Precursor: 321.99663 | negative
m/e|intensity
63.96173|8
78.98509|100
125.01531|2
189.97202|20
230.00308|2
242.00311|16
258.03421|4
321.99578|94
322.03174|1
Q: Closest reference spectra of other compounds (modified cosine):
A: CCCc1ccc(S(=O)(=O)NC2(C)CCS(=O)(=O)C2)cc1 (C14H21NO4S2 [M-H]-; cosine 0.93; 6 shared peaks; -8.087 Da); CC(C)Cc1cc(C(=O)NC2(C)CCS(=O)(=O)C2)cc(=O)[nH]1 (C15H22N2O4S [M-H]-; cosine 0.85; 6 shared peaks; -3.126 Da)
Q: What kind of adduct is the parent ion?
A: [M-H]-
Q: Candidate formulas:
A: C7H12F2NO7PS (-0.3 ppm), C9H10FN3O5S2 (-2.1 ppm), C17H6FNO3S (-4.1 ppm), C11H14ClNO4S2 (-4.2 ppm); 39 CHNOPSFCl formulas within 5 ppm
Q: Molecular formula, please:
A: C11H14ClNO4S2
Q: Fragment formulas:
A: 242.00311 C10H9ClNO2S-; 189.97202 C6H5ClNO2S-; 78.98509 CH3O2S-
Q: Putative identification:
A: 4-chloro-N-(3-methyl-1,1-dioxothiolan-3-yl)benzenesulfonamide
Q: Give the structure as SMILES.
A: CC1(NS(=O)(=O)c2ccc(Cl)cc2)CCS(=O)(=O)C1
Q: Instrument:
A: Orbitrap ID-X
Q: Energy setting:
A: NCE 20%
